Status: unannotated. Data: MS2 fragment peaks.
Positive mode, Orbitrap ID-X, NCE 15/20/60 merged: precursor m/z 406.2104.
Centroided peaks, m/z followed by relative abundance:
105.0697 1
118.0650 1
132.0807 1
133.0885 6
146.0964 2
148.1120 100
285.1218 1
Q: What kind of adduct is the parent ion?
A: [M+H]+
Q: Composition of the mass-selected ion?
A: C22H27F3N3O+
Q: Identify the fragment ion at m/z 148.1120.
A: C10H14N+
Q: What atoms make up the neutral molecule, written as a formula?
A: C22H26F3N3O
Q: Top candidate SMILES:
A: CC(NC(=O)C1CNCC1c1ccc(C(F)(F)F)cc1)c1ccc(N(C)C)cc1
